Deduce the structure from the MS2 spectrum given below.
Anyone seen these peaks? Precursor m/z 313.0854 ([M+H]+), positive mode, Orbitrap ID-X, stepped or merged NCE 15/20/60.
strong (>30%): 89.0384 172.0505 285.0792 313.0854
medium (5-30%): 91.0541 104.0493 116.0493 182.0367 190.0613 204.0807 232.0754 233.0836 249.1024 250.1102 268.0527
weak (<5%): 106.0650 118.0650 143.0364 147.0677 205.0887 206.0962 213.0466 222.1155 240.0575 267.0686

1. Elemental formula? C16H13ClN4O
2. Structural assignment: n1[nH]nc(C(=O)Nc2ccc(C)c(Cl)c2)c1-c1ccccc1
